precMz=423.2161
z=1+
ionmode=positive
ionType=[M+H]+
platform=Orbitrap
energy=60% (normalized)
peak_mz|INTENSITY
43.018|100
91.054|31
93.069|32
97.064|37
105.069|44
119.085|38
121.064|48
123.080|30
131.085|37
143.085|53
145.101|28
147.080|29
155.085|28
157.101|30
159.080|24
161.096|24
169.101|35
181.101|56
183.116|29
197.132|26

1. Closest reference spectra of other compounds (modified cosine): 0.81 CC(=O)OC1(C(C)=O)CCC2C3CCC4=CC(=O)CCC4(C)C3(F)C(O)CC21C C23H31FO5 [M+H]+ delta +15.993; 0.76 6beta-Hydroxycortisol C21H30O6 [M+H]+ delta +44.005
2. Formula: C23H31FO6
3. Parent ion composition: C23H32FO6+
4. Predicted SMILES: CC(=O)OCC(=O)C1(O)CCC2C3CCC4=CC(=O)CCC4(C)C3(F)C(O)CC21C
5. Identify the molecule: Fludrocortisone acetate
